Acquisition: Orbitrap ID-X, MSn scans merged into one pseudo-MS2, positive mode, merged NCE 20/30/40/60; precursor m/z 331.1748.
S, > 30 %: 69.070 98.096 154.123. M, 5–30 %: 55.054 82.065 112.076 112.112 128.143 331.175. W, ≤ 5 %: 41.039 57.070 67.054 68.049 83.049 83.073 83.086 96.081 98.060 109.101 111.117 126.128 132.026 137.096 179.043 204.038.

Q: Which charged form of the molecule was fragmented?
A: [M+H]+
Q: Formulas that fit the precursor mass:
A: C10H27FN6OS2 (+1.0 ppm), C15H21F3N4O (+2.4 ppm), C13H26F3N2O2P (-2.7 ppm), C13H26N6S2 (+4.5 ppm); 22 CHNOPSFCl formulas within 5 ppm
Q: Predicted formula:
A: C15H21F3N4O
Q: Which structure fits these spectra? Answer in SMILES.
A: CC1(C)CN(C(=O)NCc2nccc(C(F)(F)F)n2)CCC1C
